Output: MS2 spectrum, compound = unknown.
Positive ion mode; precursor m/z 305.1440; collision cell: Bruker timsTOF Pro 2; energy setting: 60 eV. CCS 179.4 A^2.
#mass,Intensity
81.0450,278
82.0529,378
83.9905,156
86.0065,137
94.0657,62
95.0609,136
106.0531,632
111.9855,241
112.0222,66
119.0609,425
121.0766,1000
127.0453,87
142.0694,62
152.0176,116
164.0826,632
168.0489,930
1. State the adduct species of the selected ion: [M+H]+
2. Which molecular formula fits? C15H20N4OS
3. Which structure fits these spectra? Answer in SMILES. CC(C)(C)c1nc(C(=O)NC2CCc3nccn3C2)cs1
